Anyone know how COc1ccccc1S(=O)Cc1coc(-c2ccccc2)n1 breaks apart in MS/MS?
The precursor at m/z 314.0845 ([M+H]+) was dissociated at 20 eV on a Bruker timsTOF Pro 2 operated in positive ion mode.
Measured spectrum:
strong (>30%): 158.0605 [C10H8NO+] 159.0683 [C10H9NO+]
medium (5-30%): 103.0549 105.0342 [C7H5O+] 111.0268 [C6H7S+] 130.0657 [C9H8N+] 139.0218 [C7H7OS+] 155.0166 [C7H7O2S+] 165.0378
weak (<5%): 125.0059 [C6H5OS+] 296.0742 [C17H14NO2S+] 314.0853 [C17H16NO3S+]
